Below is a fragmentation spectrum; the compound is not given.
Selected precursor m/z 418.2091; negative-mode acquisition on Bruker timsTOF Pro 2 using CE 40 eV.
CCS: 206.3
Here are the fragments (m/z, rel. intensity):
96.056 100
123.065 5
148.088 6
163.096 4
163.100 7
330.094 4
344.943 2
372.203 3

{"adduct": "[M+HCOO]-", "formula": "C19H27N5O3", "groups": "methoxy, urea, benzene ring", "smiles": "CCOc1cc(CNC(=O)NC2CCCn3nc(CC)nc32)ccc1OC", "name": "1-[(3-ethoxy-4-methoxyphenyl)methyl]-3-{2-ethyl-5H,6H,7H,8H-[1,2,4]triazolo[1,5-a]pyridin-8-yl}urea"}
